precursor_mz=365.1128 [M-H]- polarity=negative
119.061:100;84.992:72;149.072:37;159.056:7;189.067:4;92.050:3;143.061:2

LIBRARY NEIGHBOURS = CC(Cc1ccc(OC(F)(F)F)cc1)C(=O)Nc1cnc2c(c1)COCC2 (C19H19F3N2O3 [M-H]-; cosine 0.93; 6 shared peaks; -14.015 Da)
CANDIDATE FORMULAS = C11H23ClF3N4O2P (+0.4 ppm), C10H24F2N4O4S2 (-1.7 ppm), C18H17F3N2O3 (+2.6 ppm), C9H22F3N6O2PS (-3.8 ppm), C12H20ClFN6O4 (-4.9 ppm); 119 CHNOPSFCl formulas within 10 ppm
FORMULA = C18H17F3N2O3
NAME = N-{5H,7H,8H-pyrano[4,3-b]pyridin-3-yl}-3-[2-(trifluoromethoxy)phenyl]propanamide
SMILES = O=C(CCc1ccccc1OC(F)(F)F)Nc1cnc2c(c1)COCC2
INSTRUMENT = Bruker timsTOF Pro 2
COLLISION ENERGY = 60 eV
CCS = 187.0
